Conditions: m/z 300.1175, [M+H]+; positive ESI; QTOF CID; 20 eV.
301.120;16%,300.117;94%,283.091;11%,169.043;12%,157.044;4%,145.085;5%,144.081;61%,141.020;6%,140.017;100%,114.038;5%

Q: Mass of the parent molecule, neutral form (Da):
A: 299.1092
Q: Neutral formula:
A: C16H17N3OS
Q: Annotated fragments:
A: 169.043 C7H9N2OS+, 144.081 C10H10N+, 140.017 C6H6NOS+
Q: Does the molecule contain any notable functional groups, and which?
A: amide; benzene ring; indole; thiazole
Q: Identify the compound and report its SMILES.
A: Cc1nc(C)c(C(=O)NCCc2c[nH]c3ccccc23)s1
Q: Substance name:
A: N-[2-(1H-indol-3-yl)ethyl]-2,4-dimethyl-1,3-thiazole-5-carboxamide
